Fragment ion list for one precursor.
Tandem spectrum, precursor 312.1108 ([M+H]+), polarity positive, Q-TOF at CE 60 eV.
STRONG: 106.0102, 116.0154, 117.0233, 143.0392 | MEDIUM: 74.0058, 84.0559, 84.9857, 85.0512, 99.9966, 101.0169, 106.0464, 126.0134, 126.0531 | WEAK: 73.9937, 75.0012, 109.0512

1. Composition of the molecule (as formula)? C10H16F3N5OS
2. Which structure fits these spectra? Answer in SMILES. c1(SC(C)C(=O)NCC(F)(F)F)nnc(N)n1C(C)C
